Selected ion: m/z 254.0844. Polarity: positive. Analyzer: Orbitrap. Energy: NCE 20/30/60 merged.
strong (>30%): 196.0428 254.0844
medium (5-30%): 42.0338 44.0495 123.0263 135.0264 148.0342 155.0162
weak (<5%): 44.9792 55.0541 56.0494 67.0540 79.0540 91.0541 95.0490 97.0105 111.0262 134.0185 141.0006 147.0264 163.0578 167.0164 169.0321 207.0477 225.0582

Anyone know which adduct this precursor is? [M+H]+
Which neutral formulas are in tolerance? C10H17F2NS2 (+0.3 ppm), C12H15NO3S (-0.6 ppm), C13H8FN5 (+3.0 ppm), C6H16N5O2PS (+3.5 ppm), C12H13ClFN3 (-4.3 ppm); 8 CHNOPSFCl formulas within 5 ppm
Top-ranked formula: C12H15NO3S
Q: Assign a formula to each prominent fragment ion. 196.0428 C9H10NO2S+, 155.0162 C7H7O2S+, 148.0342 C9H8S+, 135.0264 C8H7S+, 123.0263 C7H7S+, 56.0494 C3H6N+, 44.0495 C2H6N+, 42.0338 C2H4N+
Substance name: 4',5'-dihydrospiro[piperidine-4,7'-thieno[2,3-c]pyran]-2'-carboxylic acid
Structure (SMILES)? O=C(O)c1cc2c(s1)C1(CCNCC1)OCC2
